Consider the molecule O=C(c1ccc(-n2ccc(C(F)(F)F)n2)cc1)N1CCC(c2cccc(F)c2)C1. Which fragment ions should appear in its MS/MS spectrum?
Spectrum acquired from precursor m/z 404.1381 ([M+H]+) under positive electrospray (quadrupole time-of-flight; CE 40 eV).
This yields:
above 30% of base peak | 239.044 [C11H6F3N2O+]
5-30% | 149.077 / 404.138 [C21H18F4N3O+] / 211.048 [C10H6F3N2+]
below 5% | 109.045 [C7H6F+]
Ion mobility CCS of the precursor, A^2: 200.7
